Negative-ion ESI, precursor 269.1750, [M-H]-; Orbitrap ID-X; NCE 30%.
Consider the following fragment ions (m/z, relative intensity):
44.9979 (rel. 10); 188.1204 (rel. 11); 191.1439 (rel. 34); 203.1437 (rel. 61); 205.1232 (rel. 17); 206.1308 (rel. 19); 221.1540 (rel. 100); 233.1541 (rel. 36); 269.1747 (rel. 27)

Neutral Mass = 270.1831
Fragments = 233.1541 C15H21O2-; 221.1540 C14H21O2-; 206.1308 C13H18O2-; 205.1232 C13H17O2-; 203.1437 C14H19O-; 191.1439 C13H19O-; 188.1204 C13H16O-
Formula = C15H26O4
Rdbe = 3
Class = Organooxygen compounds / Alcohols and polyols
Name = 12-Hydroxy-6-epi-albrassitriol
Smiles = OC1(CO)C(CO)=CC(O)C2C(C)(C)CCCC21C
Reported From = Aspergillus ustus
